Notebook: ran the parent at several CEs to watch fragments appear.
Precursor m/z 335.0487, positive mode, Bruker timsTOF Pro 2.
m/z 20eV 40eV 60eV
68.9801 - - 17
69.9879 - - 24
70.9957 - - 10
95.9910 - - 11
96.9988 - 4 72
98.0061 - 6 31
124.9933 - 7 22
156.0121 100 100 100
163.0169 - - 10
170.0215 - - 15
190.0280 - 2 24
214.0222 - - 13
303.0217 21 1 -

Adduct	[M+H]+
Formula	C13H10F4N2O2S
Smiles	c1(C(=O)Nc2cc(C(F)(F)F)ccc2F)csc(COC)n1
